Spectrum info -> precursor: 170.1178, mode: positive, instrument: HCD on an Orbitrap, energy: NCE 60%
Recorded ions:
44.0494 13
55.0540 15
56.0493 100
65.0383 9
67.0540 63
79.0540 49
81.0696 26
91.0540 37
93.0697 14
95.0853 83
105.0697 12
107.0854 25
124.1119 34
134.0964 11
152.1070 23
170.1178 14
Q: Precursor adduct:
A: [M+H]+
Q: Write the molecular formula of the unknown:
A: C9H15NO2
Q: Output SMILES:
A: N1CC2CCCC(C1)C2C(=O)O
